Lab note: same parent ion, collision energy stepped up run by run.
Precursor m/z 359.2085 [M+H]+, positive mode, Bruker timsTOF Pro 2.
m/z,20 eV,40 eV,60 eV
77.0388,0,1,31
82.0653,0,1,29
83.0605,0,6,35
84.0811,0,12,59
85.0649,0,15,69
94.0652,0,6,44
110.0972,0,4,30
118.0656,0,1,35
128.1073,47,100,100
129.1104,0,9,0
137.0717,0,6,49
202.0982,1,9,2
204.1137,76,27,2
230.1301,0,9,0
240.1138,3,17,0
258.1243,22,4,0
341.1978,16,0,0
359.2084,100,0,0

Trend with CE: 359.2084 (C19H27N4O3+) dominant early, 128.1073 (C7H14NO+) dominant late.
FORMULA: C19H26N4O3
SMILES: Cc1c(NC(=O)C(C)NCC2CCCO2)c(=O)n(-c2ccccc2)n1C
